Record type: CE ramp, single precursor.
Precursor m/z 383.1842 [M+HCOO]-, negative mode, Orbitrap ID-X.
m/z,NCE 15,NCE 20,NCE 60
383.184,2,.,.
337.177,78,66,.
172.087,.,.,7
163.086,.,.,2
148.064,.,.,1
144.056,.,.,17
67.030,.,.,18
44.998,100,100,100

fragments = 337.177 C18H21N6O-; 67.030 C3H3N2-
formula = C18H22N6O
smiles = Cc1nn(C)c(C)c1CCC(=O)NCc1ccc(-n2ccnc2)nc1
